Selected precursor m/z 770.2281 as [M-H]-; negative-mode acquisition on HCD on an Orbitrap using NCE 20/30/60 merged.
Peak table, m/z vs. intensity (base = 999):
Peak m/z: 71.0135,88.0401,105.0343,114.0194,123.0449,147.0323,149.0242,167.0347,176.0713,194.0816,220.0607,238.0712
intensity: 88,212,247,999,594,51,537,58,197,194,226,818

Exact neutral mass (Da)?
771.2374
Label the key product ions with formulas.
238.0712 C11H12NO5-, 123.0449 C7H7O2-, 114.0194 C4H4NO3-
Note: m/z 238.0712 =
C11H12NO5-
Determine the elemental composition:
C37H41NO17
Unsaturation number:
18
Name:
Amidepsine H
Report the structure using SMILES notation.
COc1cc(C)c(C(=O)Oc2cc(C)c(C(=O)Oc3cc(C)c(C(=O)NC(C)C(=O)O)c(O)c3)c(OC3OC(CO)C(O)C(O)C3OC(C)=O)c2)c(OC)c1
